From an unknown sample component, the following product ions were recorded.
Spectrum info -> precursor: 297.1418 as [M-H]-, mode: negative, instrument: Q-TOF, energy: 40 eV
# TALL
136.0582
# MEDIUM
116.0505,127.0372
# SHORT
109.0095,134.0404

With [M-H]- as the ion type, we get M = 297.1418 + 1.0073 = 298.1491.
Accurate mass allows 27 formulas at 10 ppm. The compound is C15H20F2N2O2 (-0.7 ppm, 6 rings plus double bonds).
Fragment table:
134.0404 C8H5FN-, loss of C7H14FNO2
127.0372 C7H5F2-, loss of C8H14N2O2
116.0505 C8H6N-, loss of C7H13F2NO2
Answer: C15H20F2N2O2, CC1(C)OCCC1NC(=O)NCc1ccc(C(F)F)cc1
